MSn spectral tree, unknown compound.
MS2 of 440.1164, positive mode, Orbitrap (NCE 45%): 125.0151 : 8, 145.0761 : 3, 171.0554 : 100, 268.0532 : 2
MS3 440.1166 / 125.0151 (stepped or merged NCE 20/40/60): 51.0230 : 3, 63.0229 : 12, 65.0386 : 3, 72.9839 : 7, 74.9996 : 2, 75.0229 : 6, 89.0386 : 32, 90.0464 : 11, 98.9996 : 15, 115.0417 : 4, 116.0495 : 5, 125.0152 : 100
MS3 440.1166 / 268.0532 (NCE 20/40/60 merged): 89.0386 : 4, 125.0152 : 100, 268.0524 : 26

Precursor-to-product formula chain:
C26H19ClN3O2+, minus C19H13N3O2 gives C7H6Cl+
C26H19ClN3O2+, minus C10H8N2O gives C16H11ClNO+
{"adduct": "[M+H]+", "formula": "C26H18ClN3O2", "smiles": "O=C(Nc1ccc2ncccc2c1)C(=O)c1cn(Cc2ccc(Cl)cc2)c2ccccc12", "name": "Entasobulin"}
